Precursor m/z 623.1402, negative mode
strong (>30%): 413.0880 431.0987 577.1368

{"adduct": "[M+HCOO]-", "candidate_formulas": "C22H35ClF3N2O4PS2 (+0.6 ppm), C30H26O12 (-0.7 ppm), C18H34F3O13PS (+1.8 ppm), C23H26N6O10S (-1.9 ppm), C26H27N8O2PS2 (-2.8 ppm); 427 CHNOPSFCl formulas within 5 ppm", "formula": "C30H26O12", "fragments": "577.1368 C30H25O12-; 431.0987 C21H19O10-; 413.0880 C21H17O9-", "np_class": "Shikimates and Phenylpropanoids > Flavonoids", "smiles": "O=C(C=Cc1ccc(O)cc1)OC1C(c2c(O)cc(O)c3c(=O)cc(-c4ccc(O)cc4)oc23)OC(CO)C(O)C1O", "name": "Vitexin 2''-O-p-coumarate", "reported_from": "Trigonella foenum-graecum", "instrument": "Orbitrap ID-X", "collision_energy": "15% (normalized)"}
